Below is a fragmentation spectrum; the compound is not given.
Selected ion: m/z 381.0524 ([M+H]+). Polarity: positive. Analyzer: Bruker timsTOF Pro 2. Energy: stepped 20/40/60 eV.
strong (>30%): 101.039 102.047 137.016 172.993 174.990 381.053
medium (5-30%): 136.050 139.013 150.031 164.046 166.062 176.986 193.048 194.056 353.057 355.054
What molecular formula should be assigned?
C16H14Cl2N4O3
Top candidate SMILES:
Cc1onc2c(=O)n(C)nc(C(=O)NCCc3c(Cl)cccc3Cl)c12
